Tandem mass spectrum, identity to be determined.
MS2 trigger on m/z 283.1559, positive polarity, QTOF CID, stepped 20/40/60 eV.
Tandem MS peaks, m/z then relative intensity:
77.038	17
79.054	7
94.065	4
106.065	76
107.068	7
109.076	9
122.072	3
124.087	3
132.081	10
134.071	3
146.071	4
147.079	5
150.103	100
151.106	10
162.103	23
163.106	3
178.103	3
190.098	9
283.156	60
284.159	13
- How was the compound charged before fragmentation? [M+H]+
- Calc. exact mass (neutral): 282.1481
- Precursor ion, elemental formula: C16H19N4O+
- What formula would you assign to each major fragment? 190.098 C10H12N3O+, 162.103 C9H12N3+, 150.103 C8H12N3+, 146.071 C8H8N3+, 132.081 C9H10N+, 106.065 C7H8N+, 79.054 C6H7+, 77.038 C6H5+
- Any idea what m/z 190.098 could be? C10H12N3O+
- Seeing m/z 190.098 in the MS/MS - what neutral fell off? C6H7N
- Key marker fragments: 77.038 = phenyl
- Which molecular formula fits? C16H18N4O
- Total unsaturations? 10
- Groups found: lactam, aniline nitrogen, benzene ring, pyrimidine
- Which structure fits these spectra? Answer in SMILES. Cc1ccnc(N(C)C2CCN(c3ccccc3)C2=O)n1
- Proposed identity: 3-[methyl(4-methylpyrimidin-2-yl)amino]-1-phenylpyrrolidin-2-one
